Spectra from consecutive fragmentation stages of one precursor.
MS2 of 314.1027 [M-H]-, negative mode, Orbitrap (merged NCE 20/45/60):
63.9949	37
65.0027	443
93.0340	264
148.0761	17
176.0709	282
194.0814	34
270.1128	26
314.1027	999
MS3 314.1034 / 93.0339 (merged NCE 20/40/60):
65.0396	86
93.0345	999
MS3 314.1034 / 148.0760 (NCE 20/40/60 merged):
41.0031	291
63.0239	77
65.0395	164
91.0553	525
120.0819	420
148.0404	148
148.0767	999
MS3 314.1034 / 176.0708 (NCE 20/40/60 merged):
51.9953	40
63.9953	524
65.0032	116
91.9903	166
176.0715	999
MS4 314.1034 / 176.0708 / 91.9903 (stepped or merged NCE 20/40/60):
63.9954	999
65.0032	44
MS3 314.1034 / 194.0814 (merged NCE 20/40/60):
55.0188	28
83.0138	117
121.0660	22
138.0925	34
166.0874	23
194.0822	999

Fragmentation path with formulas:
C17H16NO5-, minus C11H11NO4 gives C6H5O-
C17H16NO5-, minus C8H6O4 gives C9H10NO-
C17H16NO5-, minus C7H6O3 gives C10H10NO2-, minus C5H10N gives C5O2-
C17H16NO5-, minus C7H4O2 gives C10H12NO3-
Q: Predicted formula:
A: C17H17NO5
Q: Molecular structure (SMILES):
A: O=C(O)C1CCN(C(=O)c2ccc(Oc3ccccc3)o2)CC1
